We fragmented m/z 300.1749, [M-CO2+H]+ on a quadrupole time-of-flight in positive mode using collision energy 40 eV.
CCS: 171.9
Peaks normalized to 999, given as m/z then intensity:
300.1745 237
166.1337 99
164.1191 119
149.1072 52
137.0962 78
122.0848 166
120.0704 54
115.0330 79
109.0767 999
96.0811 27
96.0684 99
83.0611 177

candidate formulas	C15H25N3O4S (+2.6 ppm), C10H26ClN7O2S (+5.0 ppm), C19H17N7 (+8.5 ppm); 51 CHNOPSFCl formulas within 10 ppm
formula	C15H25N3O4S
fragments	164.1191 C9H14N3+; 122.0848 C7H10N2+; 109.0767 C6H9N2+; 96.0684 C5H8N2+; 83.0611 C4H7N2+
rdbe	5
smiles	c1(C(=O)O)[nH]c(C2CCN(S(=O)(=O)CCC(C)C)CC2)nc1C
